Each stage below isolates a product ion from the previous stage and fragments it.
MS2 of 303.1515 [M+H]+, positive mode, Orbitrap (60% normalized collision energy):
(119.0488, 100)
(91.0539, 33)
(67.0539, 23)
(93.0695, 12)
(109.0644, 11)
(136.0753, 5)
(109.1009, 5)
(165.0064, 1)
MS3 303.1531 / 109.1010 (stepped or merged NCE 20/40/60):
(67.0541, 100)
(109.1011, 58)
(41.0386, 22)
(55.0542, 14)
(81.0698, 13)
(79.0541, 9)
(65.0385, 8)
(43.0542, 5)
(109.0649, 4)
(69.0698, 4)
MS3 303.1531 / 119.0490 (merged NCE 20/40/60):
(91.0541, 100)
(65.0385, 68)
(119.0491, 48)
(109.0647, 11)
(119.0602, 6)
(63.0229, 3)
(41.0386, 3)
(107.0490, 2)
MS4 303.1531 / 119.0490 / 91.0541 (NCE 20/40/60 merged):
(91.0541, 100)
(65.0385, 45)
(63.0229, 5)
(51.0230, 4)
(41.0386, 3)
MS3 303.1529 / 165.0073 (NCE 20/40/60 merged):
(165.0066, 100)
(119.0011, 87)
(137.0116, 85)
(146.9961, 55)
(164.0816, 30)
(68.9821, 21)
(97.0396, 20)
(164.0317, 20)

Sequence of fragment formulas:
C17H23N2OS+, minus C9H10N2OS gives C8H13+
C17H23N2OS+, minus C9H16N2S gives C8H7O+, minus CO gives C7H7+
Formula:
C17H22N2OS
SMILES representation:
Cc1ccccc1C(=O)NC(=S)NCCC1=CCCCC1
